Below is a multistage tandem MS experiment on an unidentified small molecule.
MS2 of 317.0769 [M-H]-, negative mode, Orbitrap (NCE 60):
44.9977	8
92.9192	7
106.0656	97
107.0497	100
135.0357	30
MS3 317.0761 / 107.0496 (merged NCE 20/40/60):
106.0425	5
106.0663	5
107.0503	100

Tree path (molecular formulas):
C16H14FN2O2S-, minus C9H7FN2OS gives C7H7O-
FORMULA	C16H15FN2O2S
NAME	N-[(2-fluorophenyl)carbamothioyl]-2-(2-methylphenoxy)acetamide
SMILES	Cc1ccccc1OCC(=O)NC(=S)Nc1ccccc1F
